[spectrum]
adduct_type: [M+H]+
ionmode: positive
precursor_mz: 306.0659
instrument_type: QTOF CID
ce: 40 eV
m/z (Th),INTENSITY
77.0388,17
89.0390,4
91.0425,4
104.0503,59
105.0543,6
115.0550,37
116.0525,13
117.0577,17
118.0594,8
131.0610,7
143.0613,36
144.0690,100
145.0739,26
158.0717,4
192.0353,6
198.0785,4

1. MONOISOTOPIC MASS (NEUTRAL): 305.0583
2. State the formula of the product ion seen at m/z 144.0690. C9H8N2+
3. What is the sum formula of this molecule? C12H11N5O3S
4. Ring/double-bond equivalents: 10
5. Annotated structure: Cc1nc(NS(=O)(=O)c2cnn(-c3ccccc3)c2)no1
